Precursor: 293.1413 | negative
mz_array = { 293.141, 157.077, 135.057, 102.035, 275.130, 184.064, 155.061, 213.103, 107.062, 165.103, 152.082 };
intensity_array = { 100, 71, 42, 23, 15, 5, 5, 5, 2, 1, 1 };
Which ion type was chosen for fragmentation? [M-H]-
Monoisotopic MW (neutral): 294.1481
Write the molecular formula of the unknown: C17H18N4O
Suggested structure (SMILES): c1c(C#N)cccc1C1(NC(=O)C(C)Cc2cnc[nH]2)CC1
MS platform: Bruker timsTOF Pro 2
Which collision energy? 20 eV
Collision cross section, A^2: 173.5
